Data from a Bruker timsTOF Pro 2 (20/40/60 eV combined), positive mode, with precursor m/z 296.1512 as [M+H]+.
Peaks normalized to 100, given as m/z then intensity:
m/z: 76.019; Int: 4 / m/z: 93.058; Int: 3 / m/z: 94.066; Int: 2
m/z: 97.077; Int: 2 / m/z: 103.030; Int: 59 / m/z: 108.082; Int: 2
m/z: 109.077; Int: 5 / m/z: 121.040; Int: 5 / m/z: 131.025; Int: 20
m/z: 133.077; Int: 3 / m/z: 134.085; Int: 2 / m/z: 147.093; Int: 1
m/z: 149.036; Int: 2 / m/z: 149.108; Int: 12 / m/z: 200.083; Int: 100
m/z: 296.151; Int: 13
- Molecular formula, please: C16H17N5O
- Putative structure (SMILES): Cc1n[nH]c(C)c1C1CCCN1C(=O)c1ccc(C#N)cn1
